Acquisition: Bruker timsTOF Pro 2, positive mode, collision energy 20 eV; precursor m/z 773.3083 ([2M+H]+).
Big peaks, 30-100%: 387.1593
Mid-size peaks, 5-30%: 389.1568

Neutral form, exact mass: 386.1510. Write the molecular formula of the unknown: C20H23ClN4O2.
